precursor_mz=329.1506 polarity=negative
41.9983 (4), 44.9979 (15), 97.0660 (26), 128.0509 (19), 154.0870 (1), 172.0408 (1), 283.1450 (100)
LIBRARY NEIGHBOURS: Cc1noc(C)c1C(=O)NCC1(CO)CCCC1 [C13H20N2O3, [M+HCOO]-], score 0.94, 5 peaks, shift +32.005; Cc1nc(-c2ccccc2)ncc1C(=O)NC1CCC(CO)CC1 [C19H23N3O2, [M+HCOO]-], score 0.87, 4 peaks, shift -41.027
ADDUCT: [M+HCOO]-
NEUTRAL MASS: 284.1525
CANDIDATE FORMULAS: C17H20N2O2 (-0.3 ppm), C7H18F2N8O2 (+1.1 ppm), C14H24ClF3 (+1.9 ppm), C12H21ClN6 (+2.7 ppm), C12H20F4N2O (+4.3 ppm); 12 CHNOPSFCl formulas within 5 ppm
FORMULA: C17H20N2O2
NEUTRAL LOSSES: CH2O2 (formic acid from the adduct) to 283.1450
SMILES: O=C(NCC1(CO)CCCC1)c1ccnc2ccccc12
INSTRUMENT: Orbitrap ID-X
COLLISION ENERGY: stepped or merged NCE 15/20/60
